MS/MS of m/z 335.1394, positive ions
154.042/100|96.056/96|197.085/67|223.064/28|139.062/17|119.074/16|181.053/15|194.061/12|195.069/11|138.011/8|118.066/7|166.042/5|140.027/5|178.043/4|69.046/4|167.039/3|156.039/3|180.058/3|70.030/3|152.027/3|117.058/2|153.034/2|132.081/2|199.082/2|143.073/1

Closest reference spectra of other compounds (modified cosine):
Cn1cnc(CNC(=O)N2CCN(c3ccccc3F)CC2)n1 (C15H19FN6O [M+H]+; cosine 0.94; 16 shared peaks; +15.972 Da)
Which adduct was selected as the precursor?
[M+H]+
Possible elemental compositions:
C14H24Cl2N4O (-1.8 ppm), C15H19ClN6O (+3.7 ppm), C19H23ClO3 (-4.3 ppm); 65 CHNOPSFCl formulas within 10 ppm
Neutral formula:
C15H19ClN6O
Assigned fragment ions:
223.064 C11H12ClN2O+, 197.085 C10H14ClN2+, 195.069 C10H12ClN2+, 181.053 C9H10ClN2+, 154.042 C8H9ClN+, 139.062 C5H7N4O+, 119.074 C8H9N+, 96.056 C4H6N3+
Predicted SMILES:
Cn1cnc(CNC(=O)N2CCN(c3ccccc3Cl)CC2)n1
Instrument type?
Bruker timsTOF Pro 2
CE:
40 eV
